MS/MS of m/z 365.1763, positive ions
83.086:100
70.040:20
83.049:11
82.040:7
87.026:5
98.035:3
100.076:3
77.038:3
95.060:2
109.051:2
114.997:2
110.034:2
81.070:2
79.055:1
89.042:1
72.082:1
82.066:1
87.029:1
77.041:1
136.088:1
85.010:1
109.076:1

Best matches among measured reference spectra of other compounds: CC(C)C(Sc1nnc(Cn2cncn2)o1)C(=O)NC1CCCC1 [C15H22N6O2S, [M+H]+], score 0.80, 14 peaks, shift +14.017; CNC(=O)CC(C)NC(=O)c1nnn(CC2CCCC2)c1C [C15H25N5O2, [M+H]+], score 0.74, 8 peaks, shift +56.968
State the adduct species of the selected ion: [M+H]+
Which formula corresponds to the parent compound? C16H24N6O2S
Which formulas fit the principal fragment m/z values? 87.026 C4H7S+; 83.086 C6H11+; 83.049 C5H7O+; 82.040 C3H4N3+; 70.040 C2H4N3+
Chemical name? N-cyclohexyl-3-methyl-2-({5-[(1H-1,2,4-triazol-1-yl)methyl]-1,3,4-oxadiazol-2-yl}sulfanyl)butanamide
Connectivity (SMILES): C(Sc1nnc(Cn2cncn2)o1)(C(=O)NC1CCCCC1)C(C)C
Instrument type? Bruker timsTOF Pro 2
Collision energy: 60 eV
CCS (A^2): 192.4
